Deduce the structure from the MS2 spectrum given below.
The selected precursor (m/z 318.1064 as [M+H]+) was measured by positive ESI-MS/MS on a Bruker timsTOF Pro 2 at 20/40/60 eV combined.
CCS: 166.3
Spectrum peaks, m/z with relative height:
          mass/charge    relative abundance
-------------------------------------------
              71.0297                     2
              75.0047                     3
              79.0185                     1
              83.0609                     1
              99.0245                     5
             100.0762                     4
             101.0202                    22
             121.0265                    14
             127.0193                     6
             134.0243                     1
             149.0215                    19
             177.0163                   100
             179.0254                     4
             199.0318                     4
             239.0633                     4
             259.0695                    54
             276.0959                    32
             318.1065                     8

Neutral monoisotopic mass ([M+H]+): 318.1064 - 1.0073 = 317.0991 Da
Accurate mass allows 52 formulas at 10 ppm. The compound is C13H14F3N3O3 (+1.3 ppm, 7 rings plus double bonds).
Identify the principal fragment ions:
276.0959 C11H13F3N3O2+, loss of ketene (C2H2O)
259.0695 C11H10F3N2O2+, loss of C2H5NO
199.0318 C8H5F2N2O2+, loss of C5H10FNO
179.0254 C8H4FN2O2+, loss of C5H11F2NO
149.0215 C6H4F3O+, loss of C7H11N3O2
121.0265 C5H4F3+, loss of C8H11N3O3
101.0202 C5H3F2+, loss of C8H12FN3O3
Bond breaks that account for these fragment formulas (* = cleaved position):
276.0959 *NC(C)(C)c1noc(-c2cc(C)oc2C(F)(F)F)n1
259.0695 *C(C)(C)c1noc(-c2cc(C)oc2C(F)(F)F)n1
149.0215 *c1cc(C)oc1C(F)(F)F
Confirmed: CC(=O)NC(C)(C)c1noc(-c2cc(C)oc2C(F)(F)F)n1 (C13H14F3N3O3).
